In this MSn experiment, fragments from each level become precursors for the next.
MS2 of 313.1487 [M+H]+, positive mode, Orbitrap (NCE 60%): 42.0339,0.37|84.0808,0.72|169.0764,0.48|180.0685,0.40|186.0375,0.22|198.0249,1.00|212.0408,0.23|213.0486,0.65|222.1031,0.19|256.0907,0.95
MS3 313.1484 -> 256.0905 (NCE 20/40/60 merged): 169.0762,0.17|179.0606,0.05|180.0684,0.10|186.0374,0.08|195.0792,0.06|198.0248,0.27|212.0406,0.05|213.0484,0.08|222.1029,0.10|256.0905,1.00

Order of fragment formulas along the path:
C17H21N4S+ -(C3H7N)-> C14H14N3S+
Neutral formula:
C17H20N4S
What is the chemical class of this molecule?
Benzodiazepines
Any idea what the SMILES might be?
N1(C)CCN(C2=Nc3ccccc3Nc3sc(C)cc32)CC1
Identify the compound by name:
olanzapine
